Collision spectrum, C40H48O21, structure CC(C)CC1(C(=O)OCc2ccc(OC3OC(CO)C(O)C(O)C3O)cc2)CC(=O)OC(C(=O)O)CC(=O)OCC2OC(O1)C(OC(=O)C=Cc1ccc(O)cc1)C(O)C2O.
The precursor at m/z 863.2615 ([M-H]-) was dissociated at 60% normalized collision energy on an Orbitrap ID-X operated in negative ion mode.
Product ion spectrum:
abundant [>30%]	71.0135 [C3H3O2-], 83.0135 [C4H3O2-], 85.0291 [C4H5O2-], 99.0085 [C4H3O3-], 113.0240 [C5H5O3-], 115.0032, 117.0344 [C8H5O-], 119.0500 [C8H7O-], 127.0760, 131.0500 [C9H7O-], 133.0655 [C9H9O-], 145.0291 [C9H5O2-], 159.0448 [C10H7O2-], 161.0605 [C10H9O2-], 187.0396 [C11H7O3-]
less abundant [5-30%]	153.0552, 158.0370 [C10H6O2-], 163.0390 [C9H7O3-]
